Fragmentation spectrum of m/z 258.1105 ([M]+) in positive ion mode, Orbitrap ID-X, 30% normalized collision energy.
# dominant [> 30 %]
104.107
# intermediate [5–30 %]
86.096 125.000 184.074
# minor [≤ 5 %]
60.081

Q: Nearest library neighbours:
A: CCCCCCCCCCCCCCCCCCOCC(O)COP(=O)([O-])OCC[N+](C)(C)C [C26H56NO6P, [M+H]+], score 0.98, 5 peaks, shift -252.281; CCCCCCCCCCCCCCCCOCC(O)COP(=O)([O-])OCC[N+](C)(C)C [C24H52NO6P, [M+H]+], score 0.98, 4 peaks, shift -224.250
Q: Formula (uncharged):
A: C8H21NO6P+
Q: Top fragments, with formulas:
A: 184.074 C5H15NO4P+, 125.000 C2H6O4P+, 104.107 C5H14NO+, 86.096 C5H12N+, 60.081 C3H10N+
Q: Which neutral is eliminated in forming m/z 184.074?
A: C3H6O2
Q: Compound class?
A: Lipids and lipid-like molecules > Glycerophospholipids > Glycerophosphocholines
Q: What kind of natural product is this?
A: Fatty acids > Glycerophospholipids
Q: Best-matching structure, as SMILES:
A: C[N+](C)(C)CCOP(=O)(O)OCC(O)CO
Q: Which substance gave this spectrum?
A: Choline Alfoscerate
